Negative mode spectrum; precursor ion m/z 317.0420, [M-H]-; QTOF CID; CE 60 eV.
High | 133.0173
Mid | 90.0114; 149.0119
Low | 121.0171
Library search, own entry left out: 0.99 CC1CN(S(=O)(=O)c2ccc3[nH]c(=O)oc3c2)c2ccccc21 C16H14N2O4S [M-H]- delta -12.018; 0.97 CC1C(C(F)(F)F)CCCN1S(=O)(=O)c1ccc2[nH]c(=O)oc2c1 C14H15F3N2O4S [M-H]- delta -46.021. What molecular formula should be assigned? C12H12F2N2O4S. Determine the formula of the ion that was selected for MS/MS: C12H11F2N2O4S-. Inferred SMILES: c12cc(S(=O)(=O)N3CCCC3C(F)F)ccc1[nH]c(=O)o2.
